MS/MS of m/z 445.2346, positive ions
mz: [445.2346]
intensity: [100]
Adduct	[M+H]+
Neutral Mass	444.2274
Formula	C25H28N6O2
Rdbe	15
Instrument	Orbitrap ID-X
Collision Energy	NCE 20%
